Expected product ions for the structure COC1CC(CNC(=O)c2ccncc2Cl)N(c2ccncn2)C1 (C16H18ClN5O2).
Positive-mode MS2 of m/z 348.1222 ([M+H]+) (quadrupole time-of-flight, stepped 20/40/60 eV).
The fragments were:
#m/z, интенсивность
108.056, 4
120.057, 10
137.059, 6
139.990, 14
152.083, 6
160.088, 17
192.114, 7
348.123, 100
CCS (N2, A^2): 182.0
